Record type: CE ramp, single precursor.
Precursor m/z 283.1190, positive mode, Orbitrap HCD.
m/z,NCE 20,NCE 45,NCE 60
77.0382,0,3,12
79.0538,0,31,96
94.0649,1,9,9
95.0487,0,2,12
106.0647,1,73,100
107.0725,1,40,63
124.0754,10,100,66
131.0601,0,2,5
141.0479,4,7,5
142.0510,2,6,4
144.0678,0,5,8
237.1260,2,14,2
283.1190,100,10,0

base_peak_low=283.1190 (C15H15N4O2+); base_peak_high=106.0647 (C7H8N+)
Question: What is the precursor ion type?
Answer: [M+H]+
Question: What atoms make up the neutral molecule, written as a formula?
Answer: C15H14N4O2
Question: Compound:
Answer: 3-methyl-1-((6-methylpyridin-2-yl)methyl)-4-nitro-1H-indazole
Question: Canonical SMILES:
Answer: c1([N+](=O)[O-])cccc2c1c(C)nn2Cc1cccc(C)n1
